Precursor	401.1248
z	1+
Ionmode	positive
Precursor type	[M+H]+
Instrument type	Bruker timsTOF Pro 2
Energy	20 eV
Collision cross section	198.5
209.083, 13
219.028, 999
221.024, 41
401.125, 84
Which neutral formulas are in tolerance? C20H18F2N4OS (+1.5 ppm), C19H17FN4O5 (-1.9 ppm), C18H18FN6O2P (-9.4 ppm), C13H26Cl2N6O2S (-9.9 ppm); 185 CHNOPSFCl formulas within 10 ppm
Formula: C20H18F2N4OS
Top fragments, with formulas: 219.028 C12H8FOS+
Determine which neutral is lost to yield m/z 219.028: C8H11FN4
Equivalents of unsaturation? 13
Which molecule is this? 5-fluoro-2-{4-[5-(4-fluorophenyl)-4-methylthiophene-2-carbonyl]piperazin-1-yl}pyrimidine
Molecular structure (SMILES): Cc1cc(C(=O)N2CCN(c3ncc(F)cn3)CC2)sc1-c1ccc(F)cc1
